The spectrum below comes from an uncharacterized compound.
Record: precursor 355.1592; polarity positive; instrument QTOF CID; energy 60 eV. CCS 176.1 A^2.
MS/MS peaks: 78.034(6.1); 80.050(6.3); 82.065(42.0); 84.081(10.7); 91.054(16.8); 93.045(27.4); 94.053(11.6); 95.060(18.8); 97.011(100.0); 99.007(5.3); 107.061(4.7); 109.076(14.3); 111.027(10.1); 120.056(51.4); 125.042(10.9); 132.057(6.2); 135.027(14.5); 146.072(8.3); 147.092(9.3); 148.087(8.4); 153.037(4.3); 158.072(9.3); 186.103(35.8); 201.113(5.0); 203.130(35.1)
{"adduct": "[M+H]+", "neutral_mass": "354.1514", "diagnostic_ions": "84.081 = tetrahydropyridinium (piperidine type)", "formula": "C19H22N4OS", "smiles": "O=C(CCCc1cccs1)N1CCC(c2nnc3ccccn23)CC1", "name": "4-(thiophen-2-yl)-1-(4-{[1,2,4]triazolo[4,3-a]pyridin-3-yl}piperidin-1-yl)butan-1-one"}
